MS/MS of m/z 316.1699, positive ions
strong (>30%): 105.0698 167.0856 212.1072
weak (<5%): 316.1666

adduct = [M+H]+
candidate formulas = C22H21NO (+1.0 ppm), C19H22FNO2 (-2.6 ppm), C14H25N3O3S (+3.0 ppm), C11H24ClF2N5O (-3.6 ppm), C10H25N3O8 (-4.9 ppm); 15 CHNOPSFCl formulas within 5 ppm
formula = C22H21NO
fragments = 212.1072 C14H14NO+, 167.0856 C13H11+, 105.0698 C8H9+
smiles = CC(NC(=O)Cc1ccc(-c2ccccc2)cc1)c1ccccc1
instrument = Orbitrap ID-X
collision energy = NCE 30
